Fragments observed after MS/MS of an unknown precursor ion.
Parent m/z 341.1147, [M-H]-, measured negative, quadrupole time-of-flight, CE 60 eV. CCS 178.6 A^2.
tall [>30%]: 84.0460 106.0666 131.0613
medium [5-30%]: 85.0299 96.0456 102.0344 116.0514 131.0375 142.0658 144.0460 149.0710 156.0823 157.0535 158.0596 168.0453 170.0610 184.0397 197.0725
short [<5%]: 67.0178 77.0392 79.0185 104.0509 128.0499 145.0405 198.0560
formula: C18H18N2O5
smiles: CN(C(=O)C1CC1)c1ccccc1C(=O)NCc1ccc(C(=O)O)o1
